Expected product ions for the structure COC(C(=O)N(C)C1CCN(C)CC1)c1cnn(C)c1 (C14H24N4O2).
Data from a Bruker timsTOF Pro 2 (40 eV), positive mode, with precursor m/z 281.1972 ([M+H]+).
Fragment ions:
**dominant (above 30% of base peak)** 96.081 [C6H10N+]
**intermediate (5-30%)** 81.058 [C5H7N+], 94.066 [C6H8N+]
**minor (below 5%)** 80.050 [C5H6N+], 84.081 [C5H10N+], 95.062 [C5H7N2+], 98.097 [C6H12N+], 125.072 [C6H9N2O+]
Collision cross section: 167.7
